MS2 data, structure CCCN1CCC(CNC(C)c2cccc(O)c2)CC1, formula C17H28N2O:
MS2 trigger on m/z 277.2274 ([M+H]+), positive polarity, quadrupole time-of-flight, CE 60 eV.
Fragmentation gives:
Product m/z: 140.144 121.066 112.113 103.055 102.047 98.097 93.071 91.055 86.097 82.066 77.040 70.066
rel. int.: 68 33 3 75 4 47 18 52 3 5 100 2
annotation: [C9H18N+] [C8H9O+] [C7H14N+] [C8H7+] [C8H6+] [C6H12N+] [C7H9+] [C7H7+] [C5H12N+] [C5H8N+] [C6H5+] [C4H8N+]
CCS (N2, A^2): 163.9
